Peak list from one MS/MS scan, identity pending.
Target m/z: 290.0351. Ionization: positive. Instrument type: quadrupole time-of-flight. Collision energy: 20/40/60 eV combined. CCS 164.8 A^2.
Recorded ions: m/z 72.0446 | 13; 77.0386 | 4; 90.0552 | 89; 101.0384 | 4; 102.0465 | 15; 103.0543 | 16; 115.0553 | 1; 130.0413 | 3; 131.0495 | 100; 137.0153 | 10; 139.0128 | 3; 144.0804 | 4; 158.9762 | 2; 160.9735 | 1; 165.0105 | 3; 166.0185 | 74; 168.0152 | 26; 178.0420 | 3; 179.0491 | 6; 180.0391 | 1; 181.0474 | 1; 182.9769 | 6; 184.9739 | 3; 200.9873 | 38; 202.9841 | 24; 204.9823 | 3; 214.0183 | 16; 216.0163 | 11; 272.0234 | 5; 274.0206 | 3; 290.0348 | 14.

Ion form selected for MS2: [M+H]+
What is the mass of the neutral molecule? 289.0272
Formula, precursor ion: C12H14Cl2NO3+
Annotate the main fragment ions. 200.9873 C9H7Cl2O+, 131.0495 C9H7O+, 90.0552 C3H8NO2+
Which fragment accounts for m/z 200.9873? C9H7Cl2O+
Mass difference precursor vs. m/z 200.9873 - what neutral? C3H7NO2
Any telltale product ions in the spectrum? 77.0386 = phenyl
Suggest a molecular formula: C12H13Cl2NO3
rdbe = 6
Substructure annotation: amide; alcohol; benzene ring; aryl chloride
Annotated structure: C(O)C(=O)N(C)C1c2cc(Cl)cc(Cl)c2CC1O
